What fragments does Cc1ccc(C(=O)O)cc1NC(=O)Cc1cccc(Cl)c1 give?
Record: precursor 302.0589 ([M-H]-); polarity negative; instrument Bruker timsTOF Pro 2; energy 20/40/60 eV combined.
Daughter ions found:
minor (up to 5%)	106.068
intermediate (5 to 30%)	132.046, 150.056, 150.995
dominant (over 30%)	125.017, 176.036, 258.069, 302.060
CCS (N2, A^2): 172.7
